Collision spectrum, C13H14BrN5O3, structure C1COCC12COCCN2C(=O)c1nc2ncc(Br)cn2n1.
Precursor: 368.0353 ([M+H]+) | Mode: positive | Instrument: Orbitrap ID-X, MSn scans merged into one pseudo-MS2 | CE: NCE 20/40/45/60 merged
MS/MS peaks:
strong (>30%): 83.049 [C5H7O+] 242.951 368.035 [C13H15BrN5O3+] 223.957 [C6H3BrN5+] 267.983 [C8H7BrN5O+] 55.054 [C4H7+] 174.950
medium (5-30%): 126.091 [C7H12NO+] 117.929 145.038 [C6H3N5+] 285.994 [C8H9BrN5O2+] 169.935 82.065 [C5H8N+] 93.032 129.929 45.033 [C2H5O+] 56.049 [C3H6N+] 66.021 104.933
weak (<5%): 68.024
